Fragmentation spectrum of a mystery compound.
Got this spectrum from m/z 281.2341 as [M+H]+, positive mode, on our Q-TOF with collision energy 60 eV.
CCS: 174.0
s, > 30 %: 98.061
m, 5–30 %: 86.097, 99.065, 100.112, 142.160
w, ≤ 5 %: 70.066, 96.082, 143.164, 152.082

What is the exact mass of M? 280.2263
Report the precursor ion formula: C15H29N4O+
Which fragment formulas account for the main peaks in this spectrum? 142.160 C9H20N+, 100.112 C6H14N+, 86.097 C5H12N+, 70.066 C4H8N+
Which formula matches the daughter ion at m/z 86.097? C5H12N+
From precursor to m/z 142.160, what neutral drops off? C6H9N3O
Anything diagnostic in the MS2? 70.066 = pyrrolinium (proline/pyrrolidine immonium)
Provide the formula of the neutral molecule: C15H28N4O
Rings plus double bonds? 4
What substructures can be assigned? tertiary amine; aniline nitrogen; pyrrolidine
What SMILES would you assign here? CC(C)CN(Cc1nnc(N2CCCC2)o1)CC(C)C
